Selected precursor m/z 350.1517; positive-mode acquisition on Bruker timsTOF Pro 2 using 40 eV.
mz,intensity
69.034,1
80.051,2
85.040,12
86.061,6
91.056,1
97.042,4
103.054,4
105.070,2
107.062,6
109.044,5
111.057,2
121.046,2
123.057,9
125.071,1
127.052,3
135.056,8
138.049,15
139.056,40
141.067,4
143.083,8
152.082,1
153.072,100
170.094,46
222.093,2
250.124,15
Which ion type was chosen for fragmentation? [M+H]+
Fragment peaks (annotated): 250.124 C14H17FNO2+, 153.072 C9H10FO+, 143.083 C6H11N2O2+, 139.056 C8H8FO+, 85.040 C3H5N2O+
Calculated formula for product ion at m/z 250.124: C14H17FNO2+
Molecular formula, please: C17H20FN3O4
rdbe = 9
What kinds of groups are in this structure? amide, methoxy, benzene ring, pyrazole, aryl fluoride
Top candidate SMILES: N(C(=O)CCc1cccc(OC)c1F)C1COCC1Oc1cn[nH]c1
Structure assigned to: 3-(2-fluoro-3-methoxyphenyl)-N-[(3S,4S)-4-(1H-pyrazol-4-yloxy)oxolan-3-yl]propanamide
